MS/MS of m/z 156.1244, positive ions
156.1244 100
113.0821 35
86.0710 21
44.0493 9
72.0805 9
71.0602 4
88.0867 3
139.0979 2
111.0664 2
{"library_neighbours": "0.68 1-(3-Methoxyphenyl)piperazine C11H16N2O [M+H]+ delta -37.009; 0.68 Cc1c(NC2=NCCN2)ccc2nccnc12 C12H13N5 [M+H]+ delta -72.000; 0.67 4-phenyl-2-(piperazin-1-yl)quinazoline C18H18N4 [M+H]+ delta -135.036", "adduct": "[M+H]+", "formula": "C6H13N5", "fragments": "113.0821 C4H9N4+; 88.0867 C3H10N3+; 86.0710 C3H8N3+; 71.0602 C3H7N2+; 44.0493 C2H6N+", "class": "Organoheterocyclic compounds > Triazines > Aminotriazines", "smiles": "NC1=NC(C)N=C(N(C)C)N1", "instrument": "Orbitrap ID-X", "collision_energy": "NCE 20%"}
